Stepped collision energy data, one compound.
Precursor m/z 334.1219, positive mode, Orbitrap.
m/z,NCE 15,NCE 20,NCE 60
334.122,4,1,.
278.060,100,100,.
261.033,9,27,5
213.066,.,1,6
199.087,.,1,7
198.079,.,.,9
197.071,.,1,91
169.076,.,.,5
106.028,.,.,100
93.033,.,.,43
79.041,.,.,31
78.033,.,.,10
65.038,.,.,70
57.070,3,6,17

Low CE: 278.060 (C12H12N3O3S+) most intense. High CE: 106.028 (C6H4NO+) most intense.
{"adduct": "[M+H]+", "fragments": "278.060 C12H12N3O3S+, 261.033 C12H9N2O3S+, 197.071 C12H9N2O+, 106.028 C6H4NO+, 79.041 C5H5N+, 57.070 C4H9+", "formula": "C16H19N3O3S", "name": "N-[4-(tert-butylsulfamoyl)phenyl]pyridine-4-carboxamide", "smiles": "CC(C)(C)NS(=O)(=O)c1ccc(NC(=O)c2ccncc2)cc1"}
